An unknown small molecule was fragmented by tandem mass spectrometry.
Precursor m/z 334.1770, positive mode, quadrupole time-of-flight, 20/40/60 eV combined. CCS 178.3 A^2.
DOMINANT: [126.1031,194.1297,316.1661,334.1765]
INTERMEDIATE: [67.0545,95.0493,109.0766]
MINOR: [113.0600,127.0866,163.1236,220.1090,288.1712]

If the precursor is [M+H]+, then M = 334.1770 - 1.0073 = 333.1697 Da.
Formula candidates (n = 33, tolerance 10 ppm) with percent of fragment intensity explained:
C10H23N9O2S +0.5 ppm, 100%
C17H23N3O4 +2.6 ppm, 100%
C10H20FN9O3 +7.2 ppm, 100%
Rather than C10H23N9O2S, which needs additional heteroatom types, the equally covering C17H23N3O4 is selected (+2.6 ppm, RDBE 8).
Key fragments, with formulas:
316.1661 C17H22N3O3+, loss of water (H2O)
194.1297 C10H16N3O+, loss of C7H8O3
126.1031 C6H12N3+, loss of C11H12O4
109.0766 C6H9N2+, loss of C11H15NO4
67.0545 C5H7+, loss of C12H17N3O4
Suggested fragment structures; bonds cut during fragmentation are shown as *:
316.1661 *C(=O)C1CCC(C(=O)N2CCCC(c3noc(C4CC4)n3)C2)C1
194.1297 *N1CCCC(c2noc(C3CC3)n2)C1
67.0545 *C1CCC(*)C1
Record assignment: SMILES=O=C(O)C1CCC(C(=O)N2CCCC(c3noc(C4CC4)n3)C2)C1; formula=C17H23N3O4
